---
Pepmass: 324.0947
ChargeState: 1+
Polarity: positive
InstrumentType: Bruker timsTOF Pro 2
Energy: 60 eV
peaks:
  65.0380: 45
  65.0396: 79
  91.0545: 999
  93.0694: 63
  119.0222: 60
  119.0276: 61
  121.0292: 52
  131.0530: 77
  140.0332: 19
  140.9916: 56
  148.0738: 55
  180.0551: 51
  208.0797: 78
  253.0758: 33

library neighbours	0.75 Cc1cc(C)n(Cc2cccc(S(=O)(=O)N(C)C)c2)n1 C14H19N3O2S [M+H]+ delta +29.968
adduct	[M+H]+
neutral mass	323.0882
candidate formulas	C20H15ClFN (-0.9 ppm), C15H12F3N3O2 (-2.3 ppm), C14H18N3O2PS (+5.2 ppm), C18H14FN3S (-5.6 ppm); 66 CHNOPSFCl formulas within 10 ppm
formula	C15H12F3N3O2
fragments	119.0222 C6H3N2O+; 93.0694 C7H9+; 91.0545 C7H7+
diagnostic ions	91.0545 = benzyl/tropylium
smiles	N#Cc1c[nH]c(C(=O)NCc2ccc(OCC(F)(F)F)cc2)c1
